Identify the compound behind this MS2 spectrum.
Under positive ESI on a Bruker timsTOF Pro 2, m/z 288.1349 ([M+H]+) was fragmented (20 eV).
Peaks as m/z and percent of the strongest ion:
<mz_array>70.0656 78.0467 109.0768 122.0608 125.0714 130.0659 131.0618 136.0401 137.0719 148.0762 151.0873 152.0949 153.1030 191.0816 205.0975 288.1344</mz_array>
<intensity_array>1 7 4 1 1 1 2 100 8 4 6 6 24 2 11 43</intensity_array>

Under [M+H]+, neutral M equals 288.1349 - 1.0073 = 287.1276 Da.
Mass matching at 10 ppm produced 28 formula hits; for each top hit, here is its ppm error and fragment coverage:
C8H17N9OS -0.2 ppm, 99%
C15H17N3O3 +2.2 ppm, 100%
C9H18N7O2P +5.8 ppm, 100%
C8H14FN9O2 +7.6 ppm, 100%
Coverage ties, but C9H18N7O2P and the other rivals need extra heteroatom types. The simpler C15H17N3O3 is right (+2.2 ppm; RDBE 9).
Main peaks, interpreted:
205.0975 C11H13N2O2+, loss of C4H5NO
153.1030 C8H13N2O+, loss of C7H5NO2
152.0949 C8H12N2O+, loss of C7H6NO2
151.0873 C8H11N2O+, loss of C7H7NO2
148.0762 C9H10NO+, loss of C6H8N2O2
137.0719 C7H9N2O+, loss of C8H9NO2
136.0401 C7H6NO2+, loss of C8H12N2O
109.0768 C6H9N2+, loss of C9H9NO3
78.0467 C6H6+, loss of C9H12N3O3
Fragmentation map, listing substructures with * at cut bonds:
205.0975 *CN(Cc1ccccc1[N+](=O)[O-])C1CC1
153.1030 *N(Cc1cc(C)on1)C1CC1
152.0949 *N(Cc1cc(C)on1)C1CC1
151.0873 *N(Cc1cc(C)on1)C1CC1
With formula C15H17N3O3, the structure that explains the spectrum is Cc1cc(CN(Cc2ccccc2[N+](=O)[O-])C2CC2)no1.
